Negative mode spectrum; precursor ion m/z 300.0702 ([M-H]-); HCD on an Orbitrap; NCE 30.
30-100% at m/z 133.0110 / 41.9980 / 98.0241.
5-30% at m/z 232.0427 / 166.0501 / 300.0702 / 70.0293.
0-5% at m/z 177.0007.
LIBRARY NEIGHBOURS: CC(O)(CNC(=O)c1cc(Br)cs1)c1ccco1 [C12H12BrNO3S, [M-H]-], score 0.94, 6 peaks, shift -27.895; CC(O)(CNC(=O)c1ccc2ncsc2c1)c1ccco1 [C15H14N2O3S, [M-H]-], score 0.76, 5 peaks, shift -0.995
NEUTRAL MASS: 301.0773
FORMULA: C16H15NO3S
PRECURSOR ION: C16H14NO3S-
FRAGMENTS: 232.0427 C12H10NO2S-; 166.0501 C8H8NO3-; 133.0110 C8H5S-; 98.0241 C4H4NO2-; 70.0293 C3H4NO-; 41.9980 CNO-
SMILES: CC(O)(CNC(=O)c1cc2ccccc2s1)c1ccco1
NAME: N-[2-(furan-2-yl)-2-hydroxypropyl]-1-benzothiophene-2-carboxamide
